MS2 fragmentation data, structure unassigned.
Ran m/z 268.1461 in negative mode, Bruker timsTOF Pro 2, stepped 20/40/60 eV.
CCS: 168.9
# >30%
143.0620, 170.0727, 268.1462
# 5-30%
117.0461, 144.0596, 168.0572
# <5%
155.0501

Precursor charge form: [M-H]-. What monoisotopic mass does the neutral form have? 269.1528. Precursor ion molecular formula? C16H18N3O-. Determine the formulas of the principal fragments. 170.0727 C10H8N3-; 168.0572 C10H6N3-; 143.0620 C9H7N2-. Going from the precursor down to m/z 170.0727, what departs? C6H10O. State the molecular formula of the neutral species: C16H19N3O. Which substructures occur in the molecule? aniline nitrogen; benzene ring; pyrimidine. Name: N-{7-oxaspiro[3.5]nonan-2-yl}quinazolin-4-amine. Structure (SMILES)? c1ccc2c(NC3CC4(CCOCC4)C3)ncnc2c1.
